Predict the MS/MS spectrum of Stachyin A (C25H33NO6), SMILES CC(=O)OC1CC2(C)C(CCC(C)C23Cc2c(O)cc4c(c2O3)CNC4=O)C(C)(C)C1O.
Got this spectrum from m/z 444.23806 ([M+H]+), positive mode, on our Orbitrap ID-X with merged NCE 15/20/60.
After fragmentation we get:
178.05026,999 C9H8NO3+
384.21735,829 C23H30NO4+
122.02367,105 C6H4NO2+
444.23822,102 C25H34NO6+
150.05502,55 C8H8NO2+
366.20661,54 C23H28NO3+
160.03943,43 C9H6NO2+
187.07565,26 C12H11O2+
230.08186,25 C13H12NO3+
107.08549,24 C8H11+
216.06615,23 C12H10NO3+
133.10133,22 C10H13+
175.14845,21 C13H19+
